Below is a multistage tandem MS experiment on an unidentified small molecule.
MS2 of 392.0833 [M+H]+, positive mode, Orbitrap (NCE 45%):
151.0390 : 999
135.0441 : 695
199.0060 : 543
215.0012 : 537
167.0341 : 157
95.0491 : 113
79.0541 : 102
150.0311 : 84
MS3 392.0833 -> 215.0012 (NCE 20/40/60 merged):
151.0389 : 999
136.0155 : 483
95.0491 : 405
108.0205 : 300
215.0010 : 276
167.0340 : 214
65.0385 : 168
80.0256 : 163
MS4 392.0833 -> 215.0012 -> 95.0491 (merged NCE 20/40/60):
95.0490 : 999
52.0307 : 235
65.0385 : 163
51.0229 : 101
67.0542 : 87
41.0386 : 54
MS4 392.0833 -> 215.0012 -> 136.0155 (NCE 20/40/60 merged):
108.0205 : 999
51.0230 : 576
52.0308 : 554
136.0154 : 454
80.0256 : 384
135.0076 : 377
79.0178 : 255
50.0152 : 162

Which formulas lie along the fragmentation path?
C15H22NO7S2+ -(C7H15NO2S)-> C8H7O5S+ -(C2O4S)-> C6H7O+
C15H22NO7S2+ -(C7H15NO2S)-> C8H7O5S+ -(CH3O2S)-> C7H4O3+
- Formula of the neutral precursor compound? C15H21NO7S2
- Resolved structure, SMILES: COc1ccc(S(=O)(=O)N2CCCC(S(C)(=O)=O)CC2)cc1C(=O)O
